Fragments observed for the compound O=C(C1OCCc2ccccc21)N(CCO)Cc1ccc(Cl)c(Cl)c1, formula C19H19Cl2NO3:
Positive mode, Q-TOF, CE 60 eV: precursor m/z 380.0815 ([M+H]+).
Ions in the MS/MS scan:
strong (>30%): 105.0705 [C8H9+] 133.0662 [C9H9O+] 158.9772 [C7H5Cl2+]
medium (5-30%): 77.0392 [C6H5+] 79.0546 [C6H7+] 91.0541 [C7H7+] 103.0551 [C8H7+] 115.0551 [C9H7+] 123.0004 [C7H4Cl+]
weak (<5%): 89.0392 [C7H5+] 124.0088 [C7H5Cl+]
